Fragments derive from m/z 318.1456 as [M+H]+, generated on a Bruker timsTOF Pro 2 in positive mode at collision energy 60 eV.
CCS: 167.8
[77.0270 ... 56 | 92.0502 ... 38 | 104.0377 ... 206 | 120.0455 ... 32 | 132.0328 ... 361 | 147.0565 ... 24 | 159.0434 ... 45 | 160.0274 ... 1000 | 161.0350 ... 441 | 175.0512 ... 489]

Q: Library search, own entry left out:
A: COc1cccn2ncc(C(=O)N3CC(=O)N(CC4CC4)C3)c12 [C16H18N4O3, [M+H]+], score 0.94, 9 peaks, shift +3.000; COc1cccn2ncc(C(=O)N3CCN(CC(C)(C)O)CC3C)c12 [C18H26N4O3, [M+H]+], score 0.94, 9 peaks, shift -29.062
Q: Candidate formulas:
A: C16H19N3O4 (+2.4 ppm), C19H18F3N (-2.6 ppm), C14H16FN7O (-5.4 ppm), C16H19F4NO (-6.2 ppm); 41 CHNOPSFCl formulas within 10 ppm
Q: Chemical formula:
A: C16H19N3O4
Q: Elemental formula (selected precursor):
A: C16H20N3O4+
Q: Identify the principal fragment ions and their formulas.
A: 175.0512 C9H7N2O2+, 161.0350 C8H5N2O2+, 160.0274 C8H4N2O2+, 132.0328 C7H4N2O+, 104.0377 C6H4N2+
Q: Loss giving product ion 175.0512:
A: C7H13NO2
Q: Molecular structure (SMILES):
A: c1nn2cccc(OC)c2c1C(=O)N1CCOCC12CCOC2
